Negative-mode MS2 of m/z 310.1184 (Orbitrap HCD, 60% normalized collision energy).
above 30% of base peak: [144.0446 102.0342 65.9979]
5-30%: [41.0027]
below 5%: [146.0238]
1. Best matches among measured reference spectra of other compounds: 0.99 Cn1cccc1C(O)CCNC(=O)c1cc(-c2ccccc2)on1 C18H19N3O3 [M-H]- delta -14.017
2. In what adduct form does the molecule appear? [M-H]-
3. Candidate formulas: C12H17F4N3O2 (0.0 ppm), C17H20ClF2N (+1.4 ppm), C10H22N3O6P (+3.4 ppm), C17H17N3O3 (-4.2 ppm), C13H13N9O (+4.4 ppm); 20 CHNOPSFCl formulas within 5 ppm
4. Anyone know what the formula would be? C17H17N3O3
5. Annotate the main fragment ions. 144.0446 C9H6NO-, 65.9979 C3NO-, 41.0027 C2HO-
6. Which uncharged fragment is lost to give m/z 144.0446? C8H10N2O2
7. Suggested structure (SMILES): Cc1noc(C)c1CC(=O)NCc1cc(-c2ccccc2)on1
